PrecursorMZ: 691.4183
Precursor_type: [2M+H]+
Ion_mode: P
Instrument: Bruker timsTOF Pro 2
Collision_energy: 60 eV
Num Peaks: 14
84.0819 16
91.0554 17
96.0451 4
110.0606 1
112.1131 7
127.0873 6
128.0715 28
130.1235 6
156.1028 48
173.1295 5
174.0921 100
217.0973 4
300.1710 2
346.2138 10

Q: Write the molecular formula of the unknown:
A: C19H27N3O3
Q: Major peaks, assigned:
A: 174.0921 C11H12NO+; 156.1028 C8H14NO2+; 128.0715 C6H10NO2+; 91.0554 C7H7+; 84.0819 C5H10N+
Q: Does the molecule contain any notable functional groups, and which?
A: lactam, urea, benzene ring, piperidine
Q: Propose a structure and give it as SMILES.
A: CCOC1CCN(C(=O)NC2CC(=O)N(Cc3ccccc3)C2)CC1
